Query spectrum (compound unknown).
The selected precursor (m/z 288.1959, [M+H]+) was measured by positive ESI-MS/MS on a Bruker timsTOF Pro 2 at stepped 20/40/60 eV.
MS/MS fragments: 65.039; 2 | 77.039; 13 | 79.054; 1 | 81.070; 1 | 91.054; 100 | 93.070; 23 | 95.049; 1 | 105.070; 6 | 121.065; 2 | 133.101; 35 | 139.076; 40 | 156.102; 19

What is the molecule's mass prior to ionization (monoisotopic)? 287.1885. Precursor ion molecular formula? C18H26NO2+. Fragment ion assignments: 139.076 C8H11O2+; 133.101 C10H13+; 91.054 C7H7+. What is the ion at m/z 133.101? C10H13+. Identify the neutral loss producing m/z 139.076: C10H15N. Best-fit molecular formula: C18H25NO2. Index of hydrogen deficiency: 7. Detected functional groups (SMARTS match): amide, benzene ring. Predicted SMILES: CCC(C)(NC(=O)C1CC12CCOCC2)c1ccccc1.
